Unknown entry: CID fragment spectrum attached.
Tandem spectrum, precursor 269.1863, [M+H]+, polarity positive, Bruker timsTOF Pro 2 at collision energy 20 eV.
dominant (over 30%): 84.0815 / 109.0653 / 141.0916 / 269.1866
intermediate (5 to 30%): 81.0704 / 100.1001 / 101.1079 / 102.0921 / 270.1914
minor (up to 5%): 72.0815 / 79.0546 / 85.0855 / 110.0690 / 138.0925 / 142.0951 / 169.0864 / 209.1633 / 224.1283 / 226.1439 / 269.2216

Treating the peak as [M+H]+ leaves a neutral of 269.1863 - 1.0073 = 268.1790 Da.
Of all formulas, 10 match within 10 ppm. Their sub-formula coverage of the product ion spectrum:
C14H24N2O3 +1.2 ppm, 92%
C7H24N8OS -1.3 ppm, 70%
C8H25N6O2P +5.1 ppm, 55%
C7H21FN8O2 +7.0 ppm, 55%
C12H21FN6 -8.0 ppm, 58%
Since C14H24N2O3 explains more fragment intensity than any rival, it was chosen (+1.2 ppm, RDBE 4).
Main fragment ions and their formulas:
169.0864 C9H13O3+, loss of C5H12N2
141.0916 C8H13O2+, loss of C6H12N2O
109.0653 C7H9O+, loss of C7H16N2O2
101.1079 C5H13N2+, loss of C9H12O3
100.1001 C5H12N2+, loss of C9H13O3
84.0815 C5H10N+, loss of C9H15NO3
81.0704 C6H9+, loss of C8H16N2O3
Annotated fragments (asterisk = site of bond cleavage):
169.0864 *C(=O)C1CCC(C(=O)OC)CC1
141.0916 *C1CCC(C(=O)OC)CC1
101.1079 *N1CC(N(C)C)C1
100.1001 *N1CC(N(C)C)C1
Structure: C1CC(C(=O)N2CC(N(C)C)C2)CCC1C(=O)OC (C14H24N2O3).
